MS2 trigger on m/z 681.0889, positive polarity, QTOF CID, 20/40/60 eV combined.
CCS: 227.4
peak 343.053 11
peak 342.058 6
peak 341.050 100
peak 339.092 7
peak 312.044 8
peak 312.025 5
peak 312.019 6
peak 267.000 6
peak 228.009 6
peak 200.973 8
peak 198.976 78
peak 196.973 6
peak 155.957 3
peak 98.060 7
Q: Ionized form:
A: [2M+H]+
Q: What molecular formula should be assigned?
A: C14H17BrN2O3
Q: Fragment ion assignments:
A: 341.050 C14H18BrN2O3+, 198.976 C8H8BrO+, 98.060 C5H8NO+
Q: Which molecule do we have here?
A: N-[(3-bromo-5-methoxyphenyl)methyl]-6-oxopiperidine-3-carboxamide
Q: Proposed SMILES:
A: COc1cc(Br)cc(CNC(=O)C2CCC(=O)NC2)c1
